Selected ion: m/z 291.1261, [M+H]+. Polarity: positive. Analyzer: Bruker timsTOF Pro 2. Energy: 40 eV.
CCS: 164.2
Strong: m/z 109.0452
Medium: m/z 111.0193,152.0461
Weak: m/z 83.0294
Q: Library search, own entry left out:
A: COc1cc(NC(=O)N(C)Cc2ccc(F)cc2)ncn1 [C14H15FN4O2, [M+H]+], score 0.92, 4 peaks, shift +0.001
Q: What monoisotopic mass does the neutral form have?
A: 290.1179
Q: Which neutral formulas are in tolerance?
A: C14H15FN4O2 (+3.2 ppm), C15H24Cl2O (-5.5 ppm), C13H19FO6 (+7.8 ppm), C11H21F3O3S (+8.5 ppm), C17H22S2 (+8.7 ppm); 29 CHNOPSFCl formulas within 10 ppm
Q: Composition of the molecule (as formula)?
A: C14H15FN4O2
Q: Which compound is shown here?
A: 1-[(3-fluorophenyl)methyl]-3-(6-methoxypyrimidin-4-yl)-1-methylurea
Q: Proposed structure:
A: COc1cc(NC(=O)N(C)Cc2cccc(F)c2)ncn1
